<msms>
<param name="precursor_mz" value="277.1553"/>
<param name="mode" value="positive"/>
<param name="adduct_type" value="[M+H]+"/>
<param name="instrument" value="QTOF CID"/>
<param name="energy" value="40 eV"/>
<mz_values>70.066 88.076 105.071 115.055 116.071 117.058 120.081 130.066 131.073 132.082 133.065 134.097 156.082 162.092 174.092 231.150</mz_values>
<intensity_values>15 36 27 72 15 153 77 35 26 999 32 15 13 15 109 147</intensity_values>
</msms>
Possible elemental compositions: C15H20N2O3 (+2.3 ppm), C13H22F2N2S (+3.1 ppm), C14H25ClO3 (-4.3 ppm), C13H17FN6 (-6.7 ppm); 14 CHNOPSFCl formulas within 10 ppm. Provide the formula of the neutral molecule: C15H20N2O3. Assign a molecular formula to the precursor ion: C15H21N2O3+. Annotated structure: N(C(C)=O)c1cccc2c1CCN(C(CC)C(=O)O)C2.
